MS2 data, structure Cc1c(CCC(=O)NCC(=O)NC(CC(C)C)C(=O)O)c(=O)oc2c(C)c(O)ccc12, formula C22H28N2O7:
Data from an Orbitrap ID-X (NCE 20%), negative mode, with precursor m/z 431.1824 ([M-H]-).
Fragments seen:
[187.107 2] = C8H15N2O3-|[203.081 2]|[256.096 4] = C15H14NO3-|[281.112 3]
[300.086 8] = C16H14NO5-|[307.128 2]|[363.133 5] = C21H19N2O4-|[387.190 3] = C21H27N2O5-
[431.181 100] = C22H27N2O7-
